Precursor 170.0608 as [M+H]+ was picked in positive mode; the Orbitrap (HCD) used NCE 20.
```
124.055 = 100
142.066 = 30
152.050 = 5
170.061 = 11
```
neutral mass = 169.0539
formula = C8H8FNO2
fragments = 152.050 C8H7FNO+; 142.066 C7H9FNO+; 124.055 C7H7FN+
smiles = CC(C(=O)O)c1ncccc1F
